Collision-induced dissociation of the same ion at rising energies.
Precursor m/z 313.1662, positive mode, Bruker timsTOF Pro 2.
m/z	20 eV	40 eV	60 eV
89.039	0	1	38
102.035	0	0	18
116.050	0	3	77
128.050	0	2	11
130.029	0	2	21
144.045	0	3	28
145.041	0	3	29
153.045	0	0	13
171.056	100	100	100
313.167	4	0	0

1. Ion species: [M+H]+
2. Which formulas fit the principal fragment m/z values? 171.056 C10H7N2O+, 153.045 C10H5N2+, 144.045 C9H6NO+, 130.029 C8H4NO+, 128.050 C9H6N+, 116.050 C8H6N+, 102.035 C7H4N+, 89.039 C7H5+
3. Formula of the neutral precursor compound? C17H20N4O2
4. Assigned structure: c1ccn(-c2ccccc2C(=O)NC2CCN(C(C)=O)CC2)n1
5. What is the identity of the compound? N-(1-acetylpiperidin-4-yl)-2-(1H-pyrazol-1-yl)benzamide
